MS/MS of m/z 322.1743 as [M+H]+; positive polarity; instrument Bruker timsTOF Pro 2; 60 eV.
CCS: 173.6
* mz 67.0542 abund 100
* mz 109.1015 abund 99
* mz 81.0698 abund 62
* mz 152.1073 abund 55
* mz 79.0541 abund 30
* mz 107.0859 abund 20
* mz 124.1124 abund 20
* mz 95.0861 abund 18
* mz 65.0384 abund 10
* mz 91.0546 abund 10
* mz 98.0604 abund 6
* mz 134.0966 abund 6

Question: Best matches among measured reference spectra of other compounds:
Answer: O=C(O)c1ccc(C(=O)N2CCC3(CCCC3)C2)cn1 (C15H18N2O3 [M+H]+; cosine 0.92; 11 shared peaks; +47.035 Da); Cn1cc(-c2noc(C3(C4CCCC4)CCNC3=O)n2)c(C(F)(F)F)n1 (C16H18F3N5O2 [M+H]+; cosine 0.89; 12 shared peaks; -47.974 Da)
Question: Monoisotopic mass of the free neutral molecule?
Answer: 321.1664
Question: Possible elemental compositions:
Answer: C11H23F4N3O3 (-1.7 ppm), C14H22F3N3O2 (+1.9 ppm), C12H27N5OS2 (+4.1 ppm); 27 CHNOPSFCl formulas within 10 ppm
Question: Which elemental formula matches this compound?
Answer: C14H22F3N3O2
Question: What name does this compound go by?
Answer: N-methyl-2-[(octahydro-1H-indole-1-carbonyl)amino]-N-(2,2,2-trifluoroethyl)acetamide
Question: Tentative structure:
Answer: O=C(NCC(=O)N(C)CC(F)(F)F)N1CCC2CCCCC21
